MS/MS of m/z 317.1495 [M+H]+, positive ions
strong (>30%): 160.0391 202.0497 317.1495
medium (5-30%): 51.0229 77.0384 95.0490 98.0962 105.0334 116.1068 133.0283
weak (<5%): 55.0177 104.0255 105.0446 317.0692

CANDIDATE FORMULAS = C17H20N2O4 (-0.3 ppm), C15H22F2N2OS (+0.4 ppm), C12H21ClN6O2 (+2.4 ppm); 21 CHNOPSFCl formulas within 5 ppm
FORMULA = C17H20N2O4
DIAGNOSTIC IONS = 105.0334 = benzoyl, 77.0384 = phenyl
SMILES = CC1CN(C(=O)CCN2C(=O)c3ccccc3C2=O)CC(C)O1
NAME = 2-[3-(2,6-Dimethyl-morpholin-4-yl)-3-oxo-propyl]-isoindole-1,3-dione
INSTRUMENT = Orbitrap ID-X, MSn scans merged into one pseudo-MS2
COLLISION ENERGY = stepped or merged NCE 20/30/40/60
